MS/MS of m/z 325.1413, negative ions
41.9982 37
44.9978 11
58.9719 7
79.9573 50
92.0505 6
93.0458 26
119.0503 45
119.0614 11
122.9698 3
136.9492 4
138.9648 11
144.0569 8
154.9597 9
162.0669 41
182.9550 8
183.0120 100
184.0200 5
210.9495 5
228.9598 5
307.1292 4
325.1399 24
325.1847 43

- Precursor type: [M-H]-
- Which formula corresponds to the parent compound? C16H18N6O2
- What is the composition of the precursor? C16H17N6O2-
- Assign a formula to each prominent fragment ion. 162.0669 C8H8N3O-; 93.0458 C5H5N2-; 41.9982 CNO-
- Anyone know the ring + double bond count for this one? 11
- Top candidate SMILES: Cc1ncncc1C(=O)N1CCN(c2ncccc2C(N)=O)CC1
- Instrument: Orbitrap ID-X, MSn scans merged into one pseudo-MS2
- Collision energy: merged NCE 20/40/45/60
